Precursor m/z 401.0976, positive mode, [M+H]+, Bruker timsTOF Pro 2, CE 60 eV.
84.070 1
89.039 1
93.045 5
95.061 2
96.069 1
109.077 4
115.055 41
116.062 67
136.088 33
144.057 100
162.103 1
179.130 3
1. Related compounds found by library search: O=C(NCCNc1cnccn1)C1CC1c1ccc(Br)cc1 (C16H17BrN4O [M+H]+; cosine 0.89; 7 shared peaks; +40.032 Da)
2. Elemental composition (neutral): C19H21BrN4O
3. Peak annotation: 144.057 C8H6N3+; 116.062 C9H8+; 115.055 C9H7+
4. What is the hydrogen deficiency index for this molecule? 11
5. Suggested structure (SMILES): Cc1nccnc1N1CCN(C(=O)C2CC2c2ccc(Br)cc2)CC1
6. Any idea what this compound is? 2-{4-[2-(4-bromophenyl)cyclopropanecarbonyl]piperazin-1-yl}-3-methylpyrazine
